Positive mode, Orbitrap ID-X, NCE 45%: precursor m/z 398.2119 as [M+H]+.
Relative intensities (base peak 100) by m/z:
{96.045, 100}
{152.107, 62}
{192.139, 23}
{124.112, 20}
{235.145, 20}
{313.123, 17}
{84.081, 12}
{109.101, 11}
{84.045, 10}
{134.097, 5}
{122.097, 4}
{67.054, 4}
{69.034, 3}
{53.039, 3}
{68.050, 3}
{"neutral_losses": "C5H11N (piperidine) to 313.123", "formula": "C19H31N3O4S", "smiles": "CC(C)C1C(=O)N(S(C)(=O)=O)C2CCN(C(=O)C=CCN3CCCCC3)C12"}
